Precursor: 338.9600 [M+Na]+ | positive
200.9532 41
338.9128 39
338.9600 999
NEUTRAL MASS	315.9709
FORMULA	C10H9IN2O2
GROUPS	ester, pyridine, imidazole
SMILES	CCOC(=O)c1cccn2c(I)cnc12
INSTRUMENT	Orbitrap ID-X
COLLISION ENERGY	20% (normalized)
